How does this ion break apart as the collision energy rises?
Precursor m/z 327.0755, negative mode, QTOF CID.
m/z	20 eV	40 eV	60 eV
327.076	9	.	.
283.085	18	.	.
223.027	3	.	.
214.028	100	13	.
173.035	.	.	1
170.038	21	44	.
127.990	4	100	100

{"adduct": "[M-H]-", "fragments": "283.085 C13H16ClN2O3-; 170.038 C8H9ClNO-; 127.990 C5H3ClNO-", "formula": "C14H17ClN2O5", "name": "4-[5-chloro-6-(propan-2-yloxy)pyridine-3-carbonyl]morpholine-3-carboxylic acid", "smiles": "CC(C)Oc1ncc(C(=O)N2CCOCC2C(=O)O)cc1Cl"}
